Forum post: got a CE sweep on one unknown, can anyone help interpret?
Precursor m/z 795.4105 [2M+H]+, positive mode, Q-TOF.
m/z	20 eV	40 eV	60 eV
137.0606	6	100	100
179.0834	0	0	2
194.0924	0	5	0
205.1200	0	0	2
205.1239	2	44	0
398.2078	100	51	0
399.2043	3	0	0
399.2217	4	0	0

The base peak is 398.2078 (C22H28N3O4+) when the collision energy is low and 137.0606 (C8H9O2+) when it is high.
Interpreted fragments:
398.2078 C22H28N3O4+; 205.1239 C13H17O2+; 137.0606 C8H9O2+
Formula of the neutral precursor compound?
C22H27N3O4
Please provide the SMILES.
COc1cc(CNC(=O)c2ncoc2C2C3CNC2C3)ccc1OC1CCCC1
